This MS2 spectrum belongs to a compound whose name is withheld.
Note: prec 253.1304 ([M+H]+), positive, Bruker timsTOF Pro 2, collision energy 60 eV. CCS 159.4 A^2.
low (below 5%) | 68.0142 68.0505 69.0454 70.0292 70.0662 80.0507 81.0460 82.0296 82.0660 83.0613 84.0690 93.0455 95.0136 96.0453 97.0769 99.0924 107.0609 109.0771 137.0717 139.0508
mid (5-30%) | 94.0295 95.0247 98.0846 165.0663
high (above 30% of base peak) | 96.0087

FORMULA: C11H16N4O3
SMILES: CNC(=O)CN1CCN(C(=O)c2ccon2)CC1
